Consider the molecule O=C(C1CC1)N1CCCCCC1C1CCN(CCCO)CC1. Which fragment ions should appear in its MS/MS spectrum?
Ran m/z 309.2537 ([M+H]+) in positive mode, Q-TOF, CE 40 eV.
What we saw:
#mass,RA,label
69.034,10,C4H5O+
88.076,6,C4H10NO+
98.097,39,C6H12N+
154.160,6,C10H20N+
164.144,6,C11H18N+
166.160,22,C11H20N+
223.218,6,C14H27N2+
234.186,15,C15H24NO+
241.228,35,C14H29N2O+
263.212,8,C16H27N2O+
265.227,11,C16H29N2O+
291.243,20,C18H31N2O+
307.237,11,
309.254,100,C18H33N2O2+
Ion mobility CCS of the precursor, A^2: 172.7
